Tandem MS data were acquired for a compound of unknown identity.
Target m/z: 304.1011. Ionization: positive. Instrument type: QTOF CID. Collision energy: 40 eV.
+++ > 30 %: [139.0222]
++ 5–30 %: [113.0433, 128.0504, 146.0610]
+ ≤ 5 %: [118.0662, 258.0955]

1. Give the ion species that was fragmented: [M+H]+
2. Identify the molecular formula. C16H17NO3S
3. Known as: 2-[3-(4,5-dimethylthiophene-2-amido)phenyl]propanoic acid
4. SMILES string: Cc1cc(C(=O)Nc2cccc(C(C)C(=O)O)c2)sc1C
